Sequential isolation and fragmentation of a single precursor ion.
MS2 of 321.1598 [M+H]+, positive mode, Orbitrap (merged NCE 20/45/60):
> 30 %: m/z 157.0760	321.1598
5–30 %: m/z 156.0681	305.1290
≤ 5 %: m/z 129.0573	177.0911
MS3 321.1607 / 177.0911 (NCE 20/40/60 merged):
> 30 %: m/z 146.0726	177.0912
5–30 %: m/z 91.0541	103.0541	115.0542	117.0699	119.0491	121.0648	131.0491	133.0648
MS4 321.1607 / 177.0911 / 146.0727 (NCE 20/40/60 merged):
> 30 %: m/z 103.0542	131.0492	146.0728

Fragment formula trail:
C20H21N2O2+, minus C9H8N2 gives C11H13O2+, minus CH3O gives C10H10O+
FORMULA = C20H20N2O2
SMILES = COc1cc2c(cc1OC)CN(c1ccnc3ccccc13)CC2
